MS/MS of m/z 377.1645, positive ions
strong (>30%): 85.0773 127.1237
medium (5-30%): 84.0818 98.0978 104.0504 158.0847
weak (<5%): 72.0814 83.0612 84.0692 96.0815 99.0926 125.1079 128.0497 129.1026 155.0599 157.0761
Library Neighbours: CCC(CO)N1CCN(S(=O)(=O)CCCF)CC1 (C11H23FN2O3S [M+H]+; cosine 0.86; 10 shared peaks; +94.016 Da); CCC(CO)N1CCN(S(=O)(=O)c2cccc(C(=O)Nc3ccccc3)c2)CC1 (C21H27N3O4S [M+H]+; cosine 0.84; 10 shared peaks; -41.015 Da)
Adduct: [M+H]+
Candidate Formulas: C18H24N4O3S (+0.8 ppm), C16H29ClF3O2P (+7.0 ppm), C21H26FO3P (-8.3 ppm), C10H25FN6O6S (+8.5 ppm), C12H22FN8O3P (+9.5 ppm); 97 CHNOPSFCl formulas within 10 ppm
Formula: C18H24N4O3S
Groups: alcohol, tertiary amine, sulfonamide, benzene ring, piperazine, pyrimidine
Smiles: c1(S(=O)(=O)N2CCN(C(CC)CO)CC2)cnc(-c2ccccc2)nc1
Instrument: Bruker timsTOF Pro 2
Collision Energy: 60 eV
Ccs: 196.6
